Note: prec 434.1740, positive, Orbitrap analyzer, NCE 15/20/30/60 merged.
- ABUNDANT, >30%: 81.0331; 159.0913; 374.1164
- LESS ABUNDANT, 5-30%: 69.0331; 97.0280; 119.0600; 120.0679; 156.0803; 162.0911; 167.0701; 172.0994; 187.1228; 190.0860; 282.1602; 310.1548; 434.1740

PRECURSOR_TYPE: [M+H]+
How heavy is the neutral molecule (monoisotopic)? 433.1671
Which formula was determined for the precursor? C21H28N3O5S+
Which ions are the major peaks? 374.1164 C18H20N3O4S+; 190.0860 C11H12NO2+; 187.1228 C12H15N2+; 167.0701 C9H11O3+; 159.0913 C10H11N2+; 119.0600 C7H7N2+; 97.0280 C5H5O2+; 81.0331 C5H5O+
Which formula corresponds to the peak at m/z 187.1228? C12H15N2+
From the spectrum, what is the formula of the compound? C21H27N3O5S
Which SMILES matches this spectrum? CC(C)OCc1ccc(C(=O)N2CCC(N3c4ccccc4N(C)S3(=O)=O)CC2)o1
